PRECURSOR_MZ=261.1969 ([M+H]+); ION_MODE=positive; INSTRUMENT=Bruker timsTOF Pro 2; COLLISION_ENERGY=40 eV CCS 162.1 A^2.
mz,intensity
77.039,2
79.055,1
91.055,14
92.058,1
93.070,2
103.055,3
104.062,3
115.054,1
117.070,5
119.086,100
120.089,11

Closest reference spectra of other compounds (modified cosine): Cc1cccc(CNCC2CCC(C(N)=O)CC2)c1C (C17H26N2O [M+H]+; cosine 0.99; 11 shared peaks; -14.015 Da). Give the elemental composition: C16H24N2O. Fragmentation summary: 119.086 C9H11+, 117.070 C9H9+, 91.055 C7H7+. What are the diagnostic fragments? 91.055 = benzyl/tropylium. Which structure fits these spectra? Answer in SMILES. Cc1cccc(C)c1CNC1CCCCC1C(N)=O.
